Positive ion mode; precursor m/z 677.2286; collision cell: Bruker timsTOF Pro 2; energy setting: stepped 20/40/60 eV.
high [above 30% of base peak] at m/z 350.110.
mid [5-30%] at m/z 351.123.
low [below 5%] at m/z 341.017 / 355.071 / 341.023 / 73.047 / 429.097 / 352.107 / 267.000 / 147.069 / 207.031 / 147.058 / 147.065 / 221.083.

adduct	[2M+Na]+
neutral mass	327.1195
formula	C15H16F3N3O2
smiles	Cc1ccc(C(=O)N2CCCC(c3cc(C(F)(F)F)[nH]n3)C2)o1
